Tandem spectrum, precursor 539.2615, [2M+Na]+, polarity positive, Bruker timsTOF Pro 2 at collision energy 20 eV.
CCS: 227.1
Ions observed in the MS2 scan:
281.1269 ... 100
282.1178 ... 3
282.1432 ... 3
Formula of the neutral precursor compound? C15H18N2O2.
